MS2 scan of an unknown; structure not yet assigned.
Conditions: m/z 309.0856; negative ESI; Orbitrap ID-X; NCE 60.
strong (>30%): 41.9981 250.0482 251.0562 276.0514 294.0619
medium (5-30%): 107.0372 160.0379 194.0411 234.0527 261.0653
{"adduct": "[M-H]-", "formula": "C15H13F3N2O2", "smiles": "c1(OC)ccc(Nc2cccc(C(F)(F)F)c2)c(C(N)=O)c1"}
